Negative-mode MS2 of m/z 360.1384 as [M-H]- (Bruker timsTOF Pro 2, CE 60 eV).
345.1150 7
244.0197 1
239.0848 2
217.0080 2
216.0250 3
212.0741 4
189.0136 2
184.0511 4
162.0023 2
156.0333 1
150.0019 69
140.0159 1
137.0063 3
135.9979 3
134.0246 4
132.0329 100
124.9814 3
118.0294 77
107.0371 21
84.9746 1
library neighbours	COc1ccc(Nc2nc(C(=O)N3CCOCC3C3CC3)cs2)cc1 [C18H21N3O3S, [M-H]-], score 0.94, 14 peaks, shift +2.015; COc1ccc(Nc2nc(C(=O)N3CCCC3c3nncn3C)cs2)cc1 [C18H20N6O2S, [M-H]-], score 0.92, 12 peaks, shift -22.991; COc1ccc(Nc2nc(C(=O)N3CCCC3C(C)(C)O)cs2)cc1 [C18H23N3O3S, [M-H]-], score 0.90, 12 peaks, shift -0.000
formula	C18H23N3O3S
fragments	345.1150 C17H19N3O3S-; 150.0019 C7H4NOS-; 107.0371 C6H5NO-
smiles	COc1ccc(Nc2nc(C(=O)N3CC(C)OCC3(C)C)cs2)cc1
